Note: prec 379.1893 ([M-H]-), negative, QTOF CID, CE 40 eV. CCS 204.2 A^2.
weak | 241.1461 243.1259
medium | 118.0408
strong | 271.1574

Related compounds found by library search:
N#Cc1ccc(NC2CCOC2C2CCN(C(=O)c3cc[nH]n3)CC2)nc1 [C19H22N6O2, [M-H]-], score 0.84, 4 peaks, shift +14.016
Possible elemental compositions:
C20H24N6O2 (+1.3 ppm), C12H28N8O4S (+3.0 ppm), C18H34Cl2N2O2 (-8.3 ppm); 64 CHNOPSFCl formulas within 10 ppm
Give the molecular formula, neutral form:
C20H24N6O2
Write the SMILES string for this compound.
Cc1nc(C(=O)N2CCC(C3OCCC3Nc3ccc(C#N)cn3)CC2)c[nH]1
